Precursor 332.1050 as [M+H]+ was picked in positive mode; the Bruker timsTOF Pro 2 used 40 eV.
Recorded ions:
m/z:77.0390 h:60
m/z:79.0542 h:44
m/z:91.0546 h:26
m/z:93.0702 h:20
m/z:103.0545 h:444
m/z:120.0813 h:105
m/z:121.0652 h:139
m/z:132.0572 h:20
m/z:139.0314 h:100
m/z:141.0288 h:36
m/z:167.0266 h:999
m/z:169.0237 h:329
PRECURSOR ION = C18H19ClNO3+
FORMULA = C18H18ClNO3
RDBE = 10
NAME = 2-(5-chloro-2,3-dihydro-1-benzofuran-7-yl)-N-[(1R)-2-hydroxy-1-phenylethyl]acetamide
SMILES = O=C(Cc1cc(Cl)cc2c1OCC2)NC(CO)c1ccccc1
